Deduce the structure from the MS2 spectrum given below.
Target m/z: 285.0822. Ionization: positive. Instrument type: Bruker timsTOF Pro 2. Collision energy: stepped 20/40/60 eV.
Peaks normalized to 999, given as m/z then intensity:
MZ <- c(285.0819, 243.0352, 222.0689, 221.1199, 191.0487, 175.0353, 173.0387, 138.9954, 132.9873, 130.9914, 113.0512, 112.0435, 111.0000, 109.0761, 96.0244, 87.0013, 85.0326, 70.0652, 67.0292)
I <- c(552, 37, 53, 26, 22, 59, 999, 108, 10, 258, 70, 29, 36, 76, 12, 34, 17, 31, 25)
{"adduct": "[M+H]+", "formula": "C11H13FN4O2S", "groups": "aniline nitrogen, sulfonamide, pyridine, imidazole, aryl fluoride", "smiles": "CC(C)n1cnc(S(=O)(=O)Nc2ncccc2F)c1"}
